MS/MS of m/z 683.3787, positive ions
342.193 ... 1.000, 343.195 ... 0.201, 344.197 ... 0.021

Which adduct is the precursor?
[2M+H]+
Formula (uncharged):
C18H23N5O2
What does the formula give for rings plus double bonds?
10
MS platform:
Bruker timsTOF Pro 2
Energy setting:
20 eV
Collision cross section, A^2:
283.9
